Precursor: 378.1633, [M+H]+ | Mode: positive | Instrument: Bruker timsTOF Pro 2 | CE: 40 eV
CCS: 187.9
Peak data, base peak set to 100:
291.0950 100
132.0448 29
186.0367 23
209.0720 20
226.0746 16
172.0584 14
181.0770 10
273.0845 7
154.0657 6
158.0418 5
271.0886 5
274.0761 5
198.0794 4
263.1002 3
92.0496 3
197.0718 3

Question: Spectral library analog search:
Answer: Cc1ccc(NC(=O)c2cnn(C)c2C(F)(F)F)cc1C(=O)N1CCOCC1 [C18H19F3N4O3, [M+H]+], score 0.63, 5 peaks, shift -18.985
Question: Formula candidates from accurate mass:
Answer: C19H21F2N3O3 (+2.5 ppm), C14H30ClFNO5P (+6.9 ppm), C17H21ClFN7 (+7.8 ppm), C18H29Cl2NO3 (+9.5 ppm), C12H29Cl2N5O4 (-9.6 ppm); 92 CHNOPSFCl formulas within 10 ppm
Question: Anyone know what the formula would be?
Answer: C19H21F2N3O3
Question: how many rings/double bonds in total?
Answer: 10
Question: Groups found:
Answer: amide, benzene ring, pyridine
Question: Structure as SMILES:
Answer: C(Oc1cc(C(=O)Nc2ccccc2CN(CC)C(C)=O)ccn1)C(F)F
